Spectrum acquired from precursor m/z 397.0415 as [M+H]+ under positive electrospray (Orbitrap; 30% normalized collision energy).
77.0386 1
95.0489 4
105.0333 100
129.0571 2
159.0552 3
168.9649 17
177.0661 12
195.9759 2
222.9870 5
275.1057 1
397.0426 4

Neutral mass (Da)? 396.0334
Formula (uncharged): C17H13BrN6O
Give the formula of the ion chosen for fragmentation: C17H14BrN6O+
Which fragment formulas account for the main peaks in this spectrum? 168.9649 C7H6Br+
Unsaturation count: 14
Which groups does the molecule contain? benzene ring; aryl bromide
Suggested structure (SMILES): c1ccccc1-c1nc(Cn2nnc(Cc3ccccc3Br)n2)no1
